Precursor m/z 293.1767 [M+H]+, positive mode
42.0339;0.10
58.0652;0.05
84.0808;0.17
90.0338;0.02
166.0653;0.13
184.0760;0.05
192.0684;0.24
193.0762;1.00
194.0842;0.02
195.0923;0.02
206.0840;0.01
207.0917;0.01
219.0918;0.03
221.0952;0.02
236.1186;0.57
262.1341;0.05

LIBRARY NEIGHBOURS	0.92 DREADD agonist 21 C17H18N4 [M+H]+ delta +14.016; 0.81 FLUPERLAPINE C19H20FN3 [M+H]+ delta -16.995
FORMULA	C18H20N4
PRECURSOR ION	C18H21N4+
CLASS	Benzodiazepines / Dibenzodiazepines
NAME	Deschloroclozapine
SMILES	CN1CCN(C2=Nc3ccccc3Nc3ccccc32)CC1
INSTRUMENT	Orbitrap ID-X
COLLISION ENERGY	60% (normalized)
